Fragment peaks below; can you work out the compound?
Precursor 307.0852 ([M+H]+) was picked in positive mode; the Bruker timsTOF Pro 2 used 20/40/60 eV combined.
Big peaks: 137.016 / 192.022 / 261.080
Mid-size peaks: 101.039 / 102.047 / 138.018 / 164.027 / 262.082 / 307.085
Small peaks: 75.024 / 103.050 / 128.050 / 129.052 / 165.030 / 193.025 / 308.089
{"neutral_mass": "306.0771", "precursor_ion": "C15H16ClN2O3+", "fragments": "261.080 C14H14ClN2O+, 192.022 C10H7ClNO+, 164.027 C9H7ClN+", "neutral_losses": "CH2O2 (formic acid (or H2O + CO)) to 261.080", "formula": "C15H15ClN2O3", "rdbe": "9", "groups": "carboxylic acid; tertiary amine; benzene ring; pyrrolidine; aryl chloride", "smiles": "OC(=O)C1CCCN1Cc1coc(-c2cccc(Cl)c2)n1", "name": "1-{[2-(3-chlorophenyl)-1,3-oxazol-4-yl]methyl}pyrrolidine-2-carboxylic acid"}
